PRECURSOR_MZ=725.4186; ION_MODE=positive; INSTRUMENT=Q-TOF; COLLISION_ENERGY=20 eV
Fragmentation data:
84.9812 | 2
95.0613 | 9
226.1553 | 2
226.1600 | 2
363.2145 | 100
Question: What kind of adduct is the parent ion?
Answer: [2M+H]+
Question: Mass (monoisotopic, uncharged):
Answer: 362.2066
Question: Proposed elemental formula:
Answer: C17H26N6O3
Question: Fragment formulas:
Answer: 363.2145 C17H27N6O3+; 95.0613 C5H7N2+
Question: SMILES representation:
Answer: Cc1n[nH]cc1CNC(=O)NC(c1nc(C(C)C)no1)C1CCOCC1
Question: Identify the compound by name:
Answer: 3-[(3-methyl-1H-pyrazol-4-yl)methyl]-1-[(oxan-4-yl)[3-(propan-2-yl)-1,2,4-oxadiazol-5-yl]methyl]urea
